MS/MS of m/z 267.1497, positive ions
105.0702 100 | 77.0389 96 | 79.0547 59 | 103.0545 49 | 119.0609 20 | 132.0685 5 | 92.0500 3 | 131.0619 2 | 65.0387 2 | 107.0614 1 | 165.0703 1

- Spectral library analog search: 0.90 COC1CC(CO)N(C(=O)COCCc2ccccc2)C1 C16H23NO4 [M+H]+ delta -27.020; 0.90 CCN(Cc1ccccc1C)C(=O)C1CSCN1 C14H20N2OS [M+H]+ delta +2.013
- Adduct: [M+H]+
- What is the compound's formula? C17H18N2O
- Major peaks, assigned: 132.0685 C8H8N2+; 119.0609 C7H7N2+; 105.0702 C8H9+; 103.0545 C8H7+; 79.0547 C6H7+; 77.0389 C6H5+
- Which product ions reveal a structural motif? 77.0389 = phenyl
- Elucidated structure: Cc1cccc(CN2CCC(=O)Nc3ccccc32)c1
- Instrument: Bruker timsTOF Pro 2
- Collision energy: 60 eV
- CCS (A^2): 162.0
